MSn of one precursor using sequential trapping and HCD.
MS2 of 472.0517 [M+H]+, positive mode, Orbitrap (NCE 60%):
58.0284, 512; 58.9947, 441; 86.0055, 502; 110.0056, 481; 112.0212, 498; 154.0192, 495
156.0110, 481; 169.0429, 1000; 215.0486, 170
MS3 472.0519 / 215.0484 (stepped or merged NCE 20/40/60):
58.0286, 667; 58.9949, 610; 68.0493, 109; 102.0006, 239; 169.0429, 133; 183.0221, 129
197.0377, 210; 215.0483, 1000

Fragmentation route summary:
C15H18N7O5S3+, minus C7H7N5O2S2 gives C8H11N2O3S+
- Predicted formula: C15H17N7O5S3
- What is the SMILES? COC1(NC(=O)CSCC#N)C(=O)N2C(C(=O)O)=C(CSc3nnnn3C)CSC21
- Proposed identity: cefmetazole
